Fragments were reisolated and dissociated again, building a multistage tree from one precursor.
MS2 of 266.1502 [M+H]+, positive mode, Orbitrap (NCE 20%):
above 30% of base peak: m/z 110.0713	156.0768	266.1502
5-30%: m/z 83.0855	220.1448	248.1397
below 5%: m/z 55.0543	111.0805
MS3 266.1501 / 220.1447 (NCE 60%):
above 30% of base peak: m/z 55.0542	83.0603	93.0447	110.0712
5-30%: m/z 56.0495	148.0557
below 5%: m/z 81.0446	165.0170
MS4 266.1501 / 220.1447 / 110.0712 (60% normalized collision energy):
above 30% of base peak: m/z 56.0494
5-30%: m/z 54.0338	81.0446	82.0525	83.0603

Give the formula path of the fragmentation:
C13H20N3O3+, minus CH2O2 gives C12H18N3O+, minus C7H10O gives C5H8N3+
FORMULA	C13H19N3O3
SMILES	CC1(C)CC(C(=O)NC(Cc2cnc[nH]2)C(=O)O)C1
